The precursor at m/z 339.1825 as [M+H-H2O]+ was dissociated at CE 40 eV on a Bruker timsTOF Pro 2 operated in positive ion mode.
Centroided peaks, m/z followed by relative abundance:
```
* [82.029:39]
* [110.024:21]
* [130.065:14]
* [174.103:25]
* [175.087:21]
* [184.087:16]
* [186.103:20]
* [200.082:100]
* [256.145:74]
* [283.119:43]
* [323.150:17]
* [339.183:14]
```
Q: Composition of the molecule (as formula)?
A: C19H24N4O3
Q: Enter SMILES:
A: C(=O)(NCC1CCN(C(C)=O)C1)c1cc(C)n(-c2ccc(OC)cc2)n1
